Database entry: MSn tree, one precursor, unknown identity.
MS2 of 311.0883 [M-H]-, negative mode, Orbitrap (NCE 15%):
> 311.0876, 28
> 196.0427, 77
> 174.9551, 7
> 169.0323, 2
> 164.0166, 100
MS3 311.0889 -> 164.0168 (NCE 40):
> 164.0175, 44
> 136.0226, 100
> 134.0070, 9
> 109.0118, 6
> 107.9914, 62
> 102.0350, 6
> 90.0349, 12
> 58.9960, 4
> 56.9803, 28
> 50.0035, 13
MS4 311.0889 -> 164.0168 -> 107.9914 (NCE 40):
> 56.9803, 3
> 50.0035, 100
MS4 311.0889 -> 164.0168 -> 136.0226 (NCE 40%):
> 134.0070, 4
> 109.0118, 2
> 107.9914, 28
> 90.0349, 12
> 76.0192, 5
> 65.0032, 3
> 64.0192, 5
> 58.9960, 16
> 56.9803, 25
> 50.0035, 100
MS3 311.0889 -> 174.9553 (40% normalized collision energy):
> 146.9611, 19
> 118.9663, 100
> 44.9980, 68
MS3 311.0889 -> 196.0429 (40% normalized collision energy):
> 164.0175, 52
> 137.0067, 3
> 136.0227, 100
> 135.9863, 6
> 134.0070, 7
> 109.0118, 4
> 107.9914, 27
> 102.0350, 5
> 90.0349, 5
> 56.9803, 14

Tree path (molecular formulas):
C14H19N2O2S2- -(C6H13NOS)-> C8H6NOS- -(C3H4O)-> C5H2NS-
C14H19N2O2S2- -(C6H13NOS)-> C8H6NOS- -(CO)-> C7H6NS-
C14H19N2O2S2- -(C6H18NO2)-> C8HNS2-
C14H19N2O2S2- -(C5H9NS)-> C9H10NO2S-
FORMULA	C14H20N2O2S2
SMILES	CCCCNC(=S)Nc1sc2c(c1C(=O)OC)CCC2
